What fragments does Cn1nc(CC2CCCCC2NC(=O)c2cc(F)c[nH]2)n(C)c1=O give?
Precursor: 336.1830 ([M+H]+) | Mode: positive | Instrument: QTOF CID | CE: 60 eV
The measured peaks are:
m/z 69.0447,16; 79.0542,7 <C6H7+>; 81.0698,19 <C6H9+>; 84.0246,7 <C4H3FN+>; 112.0197,13 <C5H3FNO+>; 126.0666,100 <C5H8N3O+>; 140.0824,4 <C6H10N3O+>; 208.1445,7 <C11H18N3O+>
Collision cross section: 181.5
